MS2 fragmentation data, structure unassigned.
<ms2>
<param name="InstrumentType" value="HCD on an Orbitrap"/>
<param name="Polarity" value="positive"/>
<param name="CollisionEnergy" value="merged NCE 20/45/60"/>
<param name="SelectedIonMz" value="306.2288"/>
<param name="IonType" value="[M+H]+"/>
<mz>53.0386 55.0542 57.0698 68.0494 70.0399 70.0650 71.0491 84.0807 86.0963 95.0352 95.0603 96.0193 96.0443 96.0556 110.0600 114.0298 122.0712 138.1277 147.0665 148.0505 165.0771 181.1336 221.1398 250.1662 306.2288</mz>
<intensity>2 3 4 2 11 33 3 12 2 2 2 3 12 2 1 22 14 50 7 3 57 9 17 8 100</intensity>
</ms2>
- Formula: C16H27N5O
- Any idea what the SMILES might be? CC(C)(C)n1cnc(C(=O)NC2CC(N3CCCCC3)C2)n1
